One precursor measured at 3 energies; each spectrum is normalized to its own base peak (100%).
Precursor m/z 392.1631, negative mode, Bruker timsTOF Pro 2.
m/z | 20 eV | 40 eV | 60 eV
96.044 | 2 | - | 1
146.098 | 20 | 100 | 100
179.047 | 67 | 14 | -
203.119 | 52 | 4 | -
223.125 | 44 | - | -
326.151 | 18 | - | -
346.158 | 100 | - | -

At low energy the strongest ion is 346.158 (C18H21FN3O3-), but at high energy 146.098 (C10H12N-) outgrows it.
- Which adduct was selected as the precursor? [M+HCOO]-
- Elemental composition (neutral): C18H22FN3O3
- Which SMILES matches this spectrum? CC(C)(CNC(=O)CNC(=O)NCc1ccco1)c1ccccc1F
